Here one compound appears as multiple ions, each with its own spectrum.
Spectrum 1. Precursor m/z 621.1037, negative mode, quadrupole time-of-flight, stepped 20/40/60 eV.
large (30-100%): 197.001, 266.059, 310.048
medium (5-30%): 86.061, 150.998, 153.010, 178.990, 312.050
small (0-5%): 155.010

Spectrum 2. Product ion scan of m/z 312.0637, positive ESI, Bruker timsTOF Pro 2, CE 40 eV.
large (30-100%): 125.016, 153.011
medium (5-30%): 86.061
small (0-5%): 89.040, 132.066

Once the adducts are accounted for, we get 311.0555 from 621.1037 as [2M-H]-; 311.0564 from 312.0637 as [M+H]+.
Formula: C14H14ClNO5. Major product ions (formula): from the [2M-H]- precursor, 310.048 C14H13ClNO5-, 266.059 C13H13ClNO3-, 178.990 C9H4ClO2-, 86.061 C4H8NO-. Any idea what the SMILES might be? O=C(O)C1COCCN1C(=O)C1Cc2cc(Cl)ccc2O1.
